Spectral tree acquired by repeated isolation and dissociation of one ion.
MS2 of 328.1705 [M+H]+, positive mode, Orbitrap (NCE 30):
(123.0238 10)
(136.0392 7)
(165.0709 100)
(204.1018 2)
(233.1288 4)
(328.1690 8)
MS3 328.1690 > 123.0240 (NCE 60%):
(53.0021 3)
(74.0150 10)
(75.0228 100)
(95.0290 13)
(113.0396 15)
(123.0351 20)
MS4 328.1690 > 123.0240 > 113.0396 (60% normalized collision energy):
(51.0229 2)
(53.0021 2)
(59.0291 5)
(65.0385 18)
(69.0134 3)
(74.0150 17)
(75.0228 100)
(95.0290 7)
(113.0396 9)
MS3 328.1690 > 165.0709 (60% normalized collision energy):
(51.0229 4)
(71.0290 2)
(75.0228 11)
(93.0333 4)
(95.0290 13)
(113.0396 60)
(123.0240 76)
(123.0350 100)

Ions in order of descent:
C20H23FNO2+ -(C13H19NO)-> C7H4FO+
C20H23FNO2+ -(C10H13NO)-> C10H10FO+
{"formula": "C20H22FNO2", "smiles": "c1cc(C(=O)CCCN2CCOC(c3ccccc3)C2)ccc1F"}
